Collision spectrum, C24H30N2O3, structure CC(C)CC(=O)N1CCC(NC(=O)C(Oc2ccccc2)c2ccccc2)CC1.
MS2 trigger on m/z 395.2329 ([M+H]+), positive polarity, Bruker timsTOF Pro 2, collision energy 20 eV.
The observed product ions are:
high [>30%] at m/z 217.1344 [C13H17N2O+] 301.1924 [C18H25N2O2+].
mid [5-30%] at m/z 82.0657 [C5H8N+] 166.1235 [C10H16NO+] 168.1389 [C10H18NO+] 185.1656 [C10H21N2O+] 273.1973 [C17H25N2O+] 395.2346 [C24H31N2O3+].
CCS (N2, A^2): 198.6
